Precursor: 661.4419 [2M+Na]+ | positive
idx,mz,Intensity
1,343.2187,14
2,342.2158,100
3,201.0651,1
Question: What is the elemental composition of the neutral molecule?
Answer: C18H29N3O2
Question: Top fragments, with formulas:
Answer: 342.2158 C18H29N3NaO2+
Question: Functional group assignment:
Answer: amide; pyrimidine; long alkyl chain
Question: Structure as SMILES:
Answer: Cc1nc(C)c(CCC(=O)NCC2CCCCCCC2)c(=O)[nH]1
Question: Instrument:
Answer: Bruker timsTOF Pro 2
Question: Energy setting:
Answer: 60 eV
Question: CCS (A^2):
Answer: 261.7
